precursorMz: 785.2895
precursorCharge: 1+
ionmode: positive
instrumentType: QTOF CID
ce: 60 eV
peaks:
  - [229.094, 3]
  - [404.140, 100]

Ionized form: [2M+Na]+
Anyone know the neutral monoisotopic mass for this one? 381.1489
Elemental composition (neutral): C21H20FN3O3
